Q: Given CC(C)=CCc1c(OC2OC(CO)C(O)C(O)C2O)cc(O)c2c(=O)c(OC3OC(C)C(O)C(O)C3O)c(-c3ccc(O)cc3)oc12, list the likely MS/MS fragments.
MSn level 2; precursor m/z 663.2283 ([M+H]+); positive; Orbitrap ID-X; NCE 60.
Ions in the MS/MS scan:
57.033/3, 71.049/14, 85.028/12, 299.055/100, 355.118/9
